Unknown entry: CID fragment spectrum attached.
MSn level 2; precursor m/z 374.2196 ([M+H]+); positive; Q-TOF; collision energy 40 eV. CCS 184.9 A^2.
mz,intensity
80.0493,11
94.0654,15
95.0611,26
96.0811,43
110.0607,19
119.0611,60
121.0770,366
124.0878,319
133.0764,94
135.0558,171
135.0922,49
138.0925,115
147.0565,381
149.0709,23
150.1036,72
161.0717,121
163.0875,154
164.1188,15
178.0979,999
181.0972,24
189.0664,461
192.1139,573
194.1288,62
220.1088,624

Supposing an [M+H]+ ion, M works out to 374.2196 - 1.0073 = 373.2123 Da.
43 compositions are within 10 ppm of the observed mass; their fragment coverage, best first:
C19H27N5O3 +2.5 ppm, 100%
C13H28N9O2P +5.3 ppm, 100%
C14H25F2N9O -7.2 ppm, 100%
C16H29ClFN7 -9.0 ppm, 97%
Rather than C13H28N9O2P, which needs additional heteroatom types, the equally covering C19H27N5O3 is selected (+2.5 ppm, RDBE 9).
Subformula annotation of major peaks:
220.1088 C11H14N3O2+, loss of C8H14N2O
192.1139 C10H14N3O+, loss of C9H14N2O2
189.0664 C10H9N2O2+, loss of C9H19N3O
178.0979 C9H12N3O+, loss of C10H16N2O2
163.0875 C9H11N2O+, loss of C10H17N3O2
147.0565 C8H7N2O+, loss of C11H21N3O2
135.0558 C7H7N2O+, loss of C12H21N3O2
124.0878 C6H10N3+, loss of C13H18N2O3
121.0770 C7H9N2+, loss of C12H19N3O3
Bond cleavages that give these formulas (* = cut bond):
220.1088 *C(=O)C1CCC(=O)N(C)C1c1cnn(C)c1
192.1139 *C1CCC(=O)N(C)C1c1cnn(C)c1
124.0878 *C(c1cnn(C)c1)N(*)C
The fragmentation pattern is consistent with Cc1noc(C)c1CC(C)NC(=O)C1CCC(=O)N(C)C1c1cnn(C)c1, formula C19H27N5O3.
